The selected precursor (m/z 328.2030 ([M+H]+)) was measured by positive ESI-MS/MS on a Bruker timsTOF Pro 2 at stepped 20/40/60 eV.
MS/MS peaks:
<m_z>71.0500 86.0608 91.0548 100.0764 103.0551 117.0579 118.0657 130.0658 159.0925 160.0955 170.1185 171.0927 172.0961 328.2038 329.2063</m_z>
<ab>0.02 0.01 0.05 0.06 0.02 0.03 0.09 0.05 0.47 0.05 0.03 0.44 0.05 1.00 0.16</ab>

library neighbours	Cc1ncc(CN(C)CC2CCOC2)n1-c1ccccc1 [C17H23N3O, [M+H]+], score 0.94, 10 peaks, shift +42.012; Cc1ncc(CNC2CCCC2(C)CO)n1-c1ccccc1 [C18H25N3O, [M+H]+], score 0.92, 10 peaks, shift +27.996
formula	C19H25N3O2
groups	tertiary amine; benzene ring; morpholine; imidazole
smiles	Cc1ncc(CN2CCOC(C3CCCO3)C2)n1-c1ccccc1
name	4-[(2-methyl-1-phenyl-1H-imidazol-5-yl)methyl]-2-(oxolan-2-yl)morpholine
